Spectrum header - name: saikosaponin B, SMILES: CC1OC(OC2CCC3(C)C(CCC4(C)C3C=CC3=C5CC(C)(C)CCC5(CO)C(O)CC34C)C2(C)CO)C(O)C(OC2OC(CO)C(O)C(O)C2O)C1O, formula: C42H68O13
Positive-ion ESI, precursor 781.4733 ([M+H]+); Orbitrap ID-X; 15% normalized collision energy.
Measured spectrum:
strong (>30%): 437.3412 [C30H45O2+] 455.3519 [C30H47O3+]
medium (5-30%): 407.3307 [C29H43O+] 419.3310 [C30H43O+]
weak (<5%): 75.0436 [C3H7O2+] 145.0492 [C6H9O4+] 163.0595 [C6H11O5+] 241.1950 [C18H25+] 273.0974 [C12H17O7+] 397.3101 [C27H41O2+] 425.3407 [C29H45O2+] 583.3986 [C36H55O6+] 601.4079 [C36H57O7+]
